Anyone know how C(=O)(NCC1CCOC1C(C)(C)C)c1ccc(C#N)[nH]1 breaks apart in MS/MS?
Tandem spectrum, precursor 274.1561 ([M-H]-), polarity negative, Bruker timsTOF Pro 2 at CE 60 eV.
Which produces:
above 30% of base peak at m/z 91.0295 [C5H3N2-].
5-30% at m/z 89.0137 [C5HN2-] 90.0217 [C5H2N2-].
below 5% at m/z 160.0505 [C8H6N3O-].
Ion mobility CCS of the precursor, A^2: 172.5
